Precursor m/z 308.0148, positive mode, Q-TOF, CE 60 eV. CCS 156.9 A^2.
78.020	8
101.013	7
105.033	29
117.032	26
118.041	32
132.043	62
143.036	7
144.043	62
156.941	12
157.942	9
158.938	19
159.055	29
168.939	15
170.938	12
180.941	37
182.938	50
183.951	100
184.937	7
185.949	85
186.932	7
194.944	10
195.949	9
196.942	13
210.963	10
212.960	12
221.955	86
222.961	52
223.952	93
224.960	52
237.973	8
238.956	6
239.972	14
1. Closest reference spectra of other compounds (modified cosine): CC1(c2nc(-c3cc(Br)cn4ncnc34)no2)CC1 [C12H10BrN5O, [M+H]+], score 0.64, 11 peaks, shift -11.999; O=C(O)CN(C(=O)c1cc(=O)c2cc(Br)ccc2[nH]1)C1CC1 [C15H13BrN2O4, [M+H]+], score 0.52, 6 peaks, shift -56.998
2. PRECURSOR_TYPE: [M+H]+
3. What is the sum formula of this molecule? C11H10BrN5O
4. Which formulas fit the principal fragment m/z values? 237.973 C7H5BrN5+; 195.949 C6H3BrN3+; 180.941 C6H2BrN2+; 118.041 C6H4N3+; 101.013 C6HN2+; 78.020 C4H2N2+
5. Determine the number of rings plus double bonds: 9
6. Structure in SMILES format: CC(C)c1nc(-c2cc(Br)cn3ncnc23)no1
